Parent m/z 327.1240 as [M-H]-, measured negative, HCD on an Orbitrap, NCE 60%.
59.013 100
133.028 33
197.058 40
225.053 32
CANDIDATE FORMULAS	C11H22ClFN4O4 (-0.3 ppm), C15H16F4N4 (+0.5 ppm), C19H20O5 (+0.6 ppm), C16H21FO6 (-2.9 ppm); 26 CHNOPSFCl formulas within 5 ppm
FORMULA	C19H20O5
PRECURSOR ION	C19H19O5-
CLASS	Stilbenes
SMILES	COc1ccccc1C(=O)C(CCC(=O)O)c1ccccc1OC
